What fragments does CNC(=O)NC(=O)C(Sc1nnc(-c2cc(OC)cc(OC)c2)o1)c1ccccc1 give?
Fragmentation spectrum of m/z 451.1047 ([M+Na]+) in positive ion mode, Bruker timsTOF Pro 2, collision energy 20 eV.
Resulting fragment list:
STRONG [over 30%] | 420.0639,451.1059
MEDIUM [5 to 30%] | 214.0712,377.0575,394.0836,422.0594
WEAK [up to 5%] | 245.0362,288.0395,295.1053
Collision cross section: 213.4
